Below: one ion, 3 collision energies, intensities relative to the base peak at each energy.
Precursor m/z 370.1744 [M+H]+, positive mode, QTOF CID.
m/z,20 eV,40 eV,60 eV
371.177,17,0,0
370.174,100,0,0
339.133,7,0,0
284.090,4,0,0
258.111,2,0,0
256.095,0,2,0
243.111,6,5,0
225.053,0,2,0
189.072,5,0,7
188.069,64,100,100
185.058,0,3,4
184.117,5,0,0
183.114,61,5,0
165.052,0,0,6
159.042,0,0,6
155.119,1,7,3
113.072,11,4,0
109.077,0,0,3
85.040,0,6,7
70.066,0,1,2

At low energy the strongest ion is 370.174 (C18H23F3N3O2+), but at high energy 188.069 (C9H9F3N+) outgrows it.
Give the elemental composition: C18H22F3N3O2
Molecule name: 5-[(3S)-3-aminopyrrolidine-1-carbonyl]-1-methyl-6-[4-(trifluoromethyl)phenyl]piperidin-2-one
Give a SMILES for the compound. CN1C(=O)CCC(C(=O)N2CCC(N)C2)C1c1ccc(C(F)(F)F)cc1
